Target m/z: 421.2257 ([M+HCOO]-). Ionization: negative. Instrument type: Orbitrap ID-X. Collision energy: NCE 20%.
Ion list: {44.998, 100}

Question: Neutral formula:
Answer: C20H29FN4O2
Question: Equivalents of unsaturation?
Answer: 8
Question: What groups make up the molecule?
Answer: amide; tertiary amine; urea; benzene ring; piperidine; aryl fluoride
Question: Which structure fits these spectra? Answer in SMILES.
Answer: O=C(NCCN1CCCCC1)NC1CCN(C(=O)c2ccccc2F)CC1
